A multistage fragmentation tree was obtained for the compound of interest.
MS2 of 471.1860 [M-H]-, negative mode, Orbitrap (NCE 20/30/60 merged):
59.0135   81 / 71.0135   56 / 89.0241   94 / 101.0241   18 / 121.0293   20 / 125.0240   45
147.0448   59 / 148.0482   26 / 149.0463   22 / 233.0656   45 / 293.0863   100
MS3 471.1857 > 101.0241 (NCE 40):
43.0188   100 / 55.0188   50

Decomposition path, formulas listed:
C22H31O11- -(C18H26O8)-> C4H5O3-
formula	C22H32O11
class	Organooxygen compounds / Carbohydrates and carbohydrate conjugates
smiles	C1(O)(CO)COC(OCC2OC(Oc3ccc(O)c(CC=C(C)C)c3)C(O)C(O)C2O)C1O
